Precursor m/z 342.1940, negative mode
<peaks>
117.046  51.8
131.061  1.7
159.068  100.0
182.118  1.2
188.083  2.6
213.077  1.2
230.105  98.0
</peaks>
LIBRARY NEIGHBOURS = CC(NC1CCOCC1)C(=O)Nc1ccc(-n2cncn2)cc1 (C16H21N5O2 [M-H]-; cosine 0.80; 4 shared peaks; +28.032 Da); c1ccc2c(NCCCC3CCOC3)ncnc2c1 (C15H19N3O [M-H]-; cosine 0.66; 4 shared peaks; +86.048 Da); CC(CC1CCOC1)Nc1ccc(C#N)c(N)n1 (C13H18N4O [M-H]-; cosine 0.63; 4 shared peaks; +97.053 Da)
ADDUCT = [M-H]-
FORMULA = C18H25N5O2
FRAGMENTS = 230.105 C11H12N5O-; 159.068 C8H7N4-
SMILES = c1cc(NC(=O)C(C)NC(=O)CCC(C)(C)C)ccc1-n1cncn1
INSTRUMENT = Bruker timsTOF Pro 2
COLLISION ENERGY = 40 eV
CCS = 197.6
